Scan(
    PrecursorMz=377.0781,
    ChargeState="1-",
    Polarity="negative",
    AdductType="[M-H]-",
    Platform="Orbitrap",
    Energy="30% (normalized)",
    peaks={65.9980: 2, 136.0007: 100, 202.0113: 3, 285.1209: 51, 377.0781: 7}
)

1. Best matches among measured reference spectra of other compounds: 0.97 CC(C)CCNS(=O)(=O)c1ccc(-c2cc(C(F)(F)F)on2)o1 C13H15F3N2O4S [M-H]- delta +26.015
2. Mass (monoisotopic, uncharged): 378.0861
3. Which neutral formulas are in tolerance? C16H10F4N6O (+0.4 ppm), C12H15F5N2O6 (+0.9 ppm), C15H17F3N2O4S (-1.9 ppm), C14H23N2O4PS2 (+4.5 ppm); 82 CHNOPSFCl formulas within 5 ppm
4. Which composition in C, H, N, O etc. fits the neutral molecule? C15H17F3N2O4S
5. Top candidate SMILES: O=S(=O)(NC1CCCCCC1)c1ccc(-c2cc(C(F)(F)F)on2)o1
6. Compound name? N-CYCLOHEPTYL-5-[5-(TRIFLUOROMETHYL)-1,2-OXAZOL-3-YL]FURAN-2-SULFONAMIDE
